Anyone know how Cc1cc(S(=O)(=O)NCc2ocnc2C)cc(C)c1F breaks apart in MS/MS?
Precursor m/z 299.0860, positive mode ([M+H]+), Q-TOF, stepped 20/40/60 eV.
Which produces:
77.0394 (0.12) | 83.0611 (0.17) C4H7N2+ | 84.0452 (0.07) C4H6NO+ | 95.0612 (0.03) | 96.0450 (0.11) | 103.0548 (0.12) | 111.0560 (0.06) | 123.0610 (0.33) C8H8F+ | 143.0330 (0.02) C7H8FS+ | 151.0672 (0.04) | 171.0280 (0.13) C8H8FOS+ | 187.0229 (0.16) C8H8FO2S+ | 299.0871 (1.00) C13H16FN2O3S+
CCS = 172.4
